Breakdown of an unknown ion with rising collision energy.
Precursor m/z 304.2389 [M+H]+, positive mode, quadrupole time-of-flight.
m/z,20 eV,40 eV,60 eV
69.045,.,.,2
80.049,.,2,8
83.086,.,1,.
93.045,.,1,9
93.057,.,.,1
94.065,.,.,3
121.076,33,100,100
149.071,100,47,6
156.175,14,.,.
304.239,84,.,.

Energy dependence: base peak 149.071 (C8H9N2O+) at low CE -> 121.076 (C7H9N2+) at high CE.
Fragments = 156.175 C10H22N+, 149.071 C8H9N2O+, 121.076 C7H9N2+
Formula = C18H29N3O
Name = 1-(2,2-dipropylpyrrolidin-1-yl)-3-(2-methylpyrimidin-4-yl)propan-1-one
Smiles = CCCC1(CCC)CCCN1C(=O)CCc1ccnc(C)n1
